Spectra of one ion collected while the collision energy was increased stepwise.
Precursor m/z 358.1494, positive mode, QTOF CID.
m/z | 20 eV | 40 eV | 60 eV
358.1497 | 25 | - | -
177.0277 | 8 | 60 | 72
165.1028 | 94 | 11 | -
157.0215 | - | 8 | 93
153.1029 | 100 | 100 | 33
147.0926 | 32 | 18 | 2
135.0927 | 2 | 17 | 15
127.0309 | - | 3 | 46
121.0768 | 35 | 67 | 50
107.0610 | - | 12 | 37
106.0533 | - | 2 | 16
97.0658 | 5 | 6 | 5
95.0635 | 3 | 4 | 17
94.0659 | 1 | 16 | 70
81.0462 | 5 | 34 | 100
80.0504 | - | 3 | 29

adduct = [M+H]+
fragments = 177.0277 C6H4F3N2O+
formula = C15H18F3N5O2
smiles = FC(F)(F)Cn1nccc1C(=O)NCC1CCCOC1c1cn[nH]c1
